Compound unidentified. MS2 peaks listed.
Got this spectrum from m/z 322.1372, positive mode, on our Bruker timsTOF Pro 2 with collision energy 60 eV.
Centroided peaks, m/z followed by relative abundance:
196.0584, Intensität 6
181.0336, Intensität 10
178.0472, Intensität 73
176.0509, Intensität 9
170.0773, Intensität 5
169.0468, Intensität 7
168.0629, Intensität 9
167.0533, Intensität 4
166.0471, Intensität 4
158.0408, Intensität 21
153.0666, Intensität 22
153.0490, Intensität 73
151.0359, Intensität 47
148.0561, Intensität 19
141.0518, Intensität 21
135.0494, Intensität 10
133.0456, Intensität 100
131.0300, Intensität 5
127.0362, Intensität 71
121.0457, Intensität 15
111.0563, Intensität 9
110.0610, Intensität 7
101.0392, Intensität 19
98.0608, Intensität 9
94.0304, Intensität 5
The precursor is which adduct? [M+H]+
Which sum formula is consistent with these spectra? C16H17F2N3O2
Groups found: urea; benzene ring; aryl fluoride
Identify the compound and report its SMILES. Cc1noc(C)c1CNC(=O)N1CCc2c(F)ccc(F)c2C1
